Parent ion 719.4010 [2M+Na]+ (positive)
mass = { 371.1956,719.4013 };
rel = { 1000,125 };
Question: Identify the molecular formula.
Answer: C19H28N2O4
Question: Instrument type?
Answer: Bruker timsTOF Pro 2
Question: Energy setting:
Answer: 20 eV
Question: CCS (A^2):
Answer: 261.9
